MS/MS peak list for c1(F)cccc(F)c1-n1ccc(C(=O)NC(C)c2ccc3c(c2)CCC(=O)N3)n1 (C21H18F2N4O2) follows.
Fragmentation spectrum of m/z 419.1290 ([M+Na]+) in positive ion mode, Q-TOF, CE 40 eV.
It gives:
strong (>30%): 174.092 196.074 246.045
medium (5-30%): 127.112 229.074 230.079 419.124
weak (<5%): 84.045 118.067 146.096 196.106 230.087
CCS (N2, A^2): 211.6
